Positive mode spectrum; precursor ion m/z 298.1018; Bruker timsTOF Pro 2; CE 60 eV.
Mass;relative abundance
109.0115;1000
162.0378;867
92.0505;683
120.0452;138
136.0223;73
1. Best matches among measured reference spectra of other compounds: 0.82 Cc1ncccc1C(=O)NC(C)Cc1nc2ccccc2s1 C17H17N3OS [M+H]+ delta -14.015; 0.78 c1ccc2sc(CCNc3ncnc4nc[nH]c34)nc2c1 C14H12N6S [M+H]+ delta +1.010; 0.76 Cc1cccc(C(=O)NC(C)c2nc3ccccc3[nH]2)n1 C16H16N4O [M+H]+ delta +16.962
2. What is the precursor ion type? [M+H]+
3. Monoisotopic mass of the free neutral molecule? 297.0936
4. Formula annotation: C16H15N3OS
5. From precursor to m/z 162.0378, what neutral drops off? C7H8N2O
6. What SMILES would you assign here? Cc1ncccc1C(=O)NCCc1nc2ccccc2s1
7. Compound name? N-[2-(1,3-benzothiazol-2-yl)ethyl]-2-methylpyridine-3-carboxamide
